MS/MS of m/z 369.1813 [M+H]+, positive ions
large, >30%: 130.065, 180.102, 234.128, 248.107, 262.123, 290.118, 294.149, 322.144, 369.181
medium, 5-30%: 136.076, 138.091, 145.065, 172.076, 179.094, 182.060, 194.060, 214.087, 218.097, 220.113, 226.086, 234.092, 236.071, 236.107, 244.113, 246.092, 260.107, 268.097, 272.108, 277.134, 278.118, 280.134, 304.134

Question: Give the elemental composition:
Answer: C21H24N2O4
Question: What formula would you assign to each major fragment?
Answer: 290.118 C19H16NO2+; 262.123 C18H16NO+; 248.107 C17H14NO+
Question: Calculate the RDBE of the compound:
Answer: 11
Question: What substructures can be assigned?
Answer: ester; ketone; methoxy; benzene ring; indole
Question: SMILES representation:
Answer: CC=C1C[N+](C)([O-])C2Cc3c([nH]c4ccccc34)C(=O)CC1C2C(=O)OC
Question: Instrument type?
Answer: Orbitrap ID-X
Question: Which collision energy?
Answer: NCE 30%
